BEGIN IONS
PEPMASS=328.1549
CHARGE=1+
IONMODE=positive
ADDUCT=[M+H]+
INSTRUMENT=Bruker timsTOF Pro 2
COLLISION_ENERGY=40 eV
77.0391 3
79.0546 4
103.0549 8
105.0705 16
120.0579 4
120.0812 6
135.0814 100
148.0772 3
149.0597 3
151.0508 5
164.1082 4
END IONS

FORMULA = C19H21NO4
SMILES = COc1ccc(C(C)C(=O)NCC(C(=O)O)c2ccccc2)cc1
NAME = 3-[2-(4-methoxyphenyl)propanamido]-2-phenylpropanoic acid
